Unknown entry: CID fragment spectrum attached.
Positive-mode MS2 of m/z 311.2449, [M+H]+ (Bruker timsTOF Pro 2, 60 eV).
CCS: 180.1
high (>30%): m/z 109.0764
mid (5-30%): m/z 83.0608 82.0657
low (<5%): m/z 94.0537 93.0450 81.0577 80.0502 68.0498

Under [M+H]+, neutral M equals 311.2449 - 1.0073 = 310.2376 Da.
6 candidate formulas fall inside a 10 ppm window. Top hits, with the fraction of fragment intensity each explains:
C9H30N10S +0.2 ppm, 0%
C13H31FN4O3 -1.3 ppm, 3%
C16H30N4O2 +2.4 ppm, 100%
C9H27FN10O +7.4 ppm, 3%
C11H28F2N8 -9.3 ppm, 2%
Note: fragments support C16H30N4O2 best. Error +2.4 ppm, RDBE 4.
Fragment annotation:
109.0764 C6H9N2+, loss of C10H22N2O2
83.0608 C4H7N2+, loss of C12H24N2O2
82.0657 C5H8N+, loss of C11H23N3O2
Annotated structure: 1-[1-(1-tert-butyl-3-methyl-1H-pyrazol-4-yl)ethyl]-3-[(2S)-1-hydroxy-3-methylbutan-2-yl]urea (C16H30N4O2), c1(C(C)NC(=O)NC(CO)C(C)C)cn(C(C)(C)C)nc1C
